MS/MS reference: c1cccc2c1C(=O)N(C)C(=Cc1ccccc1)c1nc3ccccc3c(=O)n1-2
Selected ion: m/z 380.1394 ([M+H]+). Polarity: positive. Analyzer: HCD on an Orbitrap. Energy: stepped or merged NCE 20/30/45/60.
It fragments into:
tall: 91.0539, 132.0804, 380.1397. medium: 323.1183. short: 146.0235, 204.0810, 321.1027.
